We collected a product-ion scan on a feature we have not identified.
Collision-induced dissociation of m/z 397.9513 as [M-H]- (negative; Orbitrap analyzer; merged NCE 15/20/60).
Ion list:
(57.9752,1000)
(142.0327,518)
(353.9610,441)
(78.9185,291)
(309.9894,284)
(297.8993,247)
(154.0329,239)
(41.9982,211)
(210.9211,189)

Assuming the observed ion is [M-H]-, M is 397.9513 + 1.0073 = 398.9586 Da.
The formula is C15H14BrNO3S2 (-3.2 ppm, RDBE 9).
Diagnostic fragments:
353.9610 C14H13BrNOS2-, loss of carbon dioxide (CO2)
309.9894 C13H13BrNOS-, loss of C2O2S
142.0327 C6H8NOS-, loss of C9H5BrO2S
78.9185 Br-, loss of C15H13NO3S2; bromide
57.9752 CNS-, loss of C14H13BrO3S
Cleaved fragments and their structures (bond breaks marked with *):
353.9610 *C(C(C)C)N1C(=O)C(=Cc2ccc(Br)cc2)SC1=S
So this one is BH3I-1, C15H14BrNO3S2, with SMILES c1cc(Br)ccc1C=C1SC(=S)N(C(C(=O)O)C(C)C)C1=O.
This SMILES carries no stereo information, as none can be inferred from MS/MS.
